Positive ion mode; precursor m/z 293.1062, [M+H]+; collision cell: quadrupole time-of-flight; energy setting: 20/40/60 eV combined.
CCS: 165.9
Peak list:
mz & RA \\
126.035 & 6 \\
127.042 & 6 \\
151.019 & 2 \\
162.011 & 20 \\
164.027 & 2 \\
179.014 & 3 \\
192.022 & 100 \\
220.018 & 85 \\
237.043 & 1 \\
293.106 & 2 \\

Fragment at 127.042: C9H5N+. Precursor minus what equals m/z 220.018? C4H11N. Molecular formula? C15H17ClN2O2. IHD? 8. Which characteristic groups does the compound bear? amide, benzene ring, pyridine, aryl chloride. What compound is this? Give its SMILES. c12cccnc1c(OCC(=O)NC(C)(C)C)ccc2Cl. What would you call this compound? N-tert-butyl-2-[(5-chloroquinolin-8-yl)oxy]acetamide.
